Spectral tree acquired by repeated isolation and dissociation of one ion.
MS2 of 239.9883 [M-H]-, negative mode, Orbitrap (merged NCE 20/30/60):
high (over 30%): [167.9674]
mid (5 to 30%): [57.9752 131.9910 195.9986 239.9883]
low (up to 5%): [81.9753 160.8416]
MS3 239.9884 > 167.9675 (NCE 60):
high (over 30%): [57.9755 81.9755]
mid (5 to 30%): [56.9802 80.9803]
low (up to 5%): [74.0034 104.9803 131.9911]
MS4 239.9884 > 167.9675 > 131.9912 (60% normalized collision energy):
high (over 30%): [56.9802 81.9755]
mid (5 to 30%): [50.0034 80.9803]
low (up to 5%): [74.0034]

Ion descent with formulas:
C10H7ClNO2S- -(C3H4O2)-> C7H3ClNS- -(ClH)-> C7H2NS-
formula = C10H8ClNO2S
smiles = O=C(O)CCc1nc2cc(Cl)ccc2s1
